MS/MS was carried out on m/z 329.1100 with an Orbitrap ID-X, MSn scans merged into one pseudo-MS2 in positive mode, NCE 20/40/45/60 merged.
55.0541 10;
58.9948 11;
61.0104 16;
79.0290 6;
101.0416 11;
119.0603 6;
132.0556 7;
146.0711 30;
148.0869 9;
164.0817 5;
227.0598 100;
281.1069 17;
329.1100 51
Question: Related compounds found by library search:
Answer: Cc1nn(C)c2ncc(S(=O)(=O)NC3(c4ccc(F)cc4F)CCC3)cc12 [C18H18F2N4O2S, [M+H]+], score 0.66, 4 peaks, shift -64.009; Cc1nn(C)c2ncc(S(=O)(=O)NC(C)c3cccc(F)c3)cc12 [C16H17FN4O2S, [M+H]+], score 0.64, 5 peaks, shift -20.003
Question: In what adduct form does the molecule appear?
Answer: [M+H-H2O]+
Question: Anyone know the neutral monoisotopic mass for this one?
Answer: 346.1133
Question: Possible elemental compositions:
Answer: C13H22N4O3S2 (-0.1 ppm), C19H20FO3P (-0.3 ppm), C8H23ClN8OS2 (+2.3 ppm), C8H17F3N8O2S (-4.2 ppm); 46 CHNOPSFCl formulas within 5 ppm
Question: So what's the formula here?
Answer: C13H22N4O3S2
Question: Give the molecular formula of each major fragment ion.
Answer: 281.1069 C12H17N4O2S+, 227.0598 C8H11N4O2S+, 146.0711 C8H8N3+
Question: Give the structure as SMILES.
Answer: CSCC(C)(O)CNc1ccc(S(=O)(=O)NCC2CC2)nn1
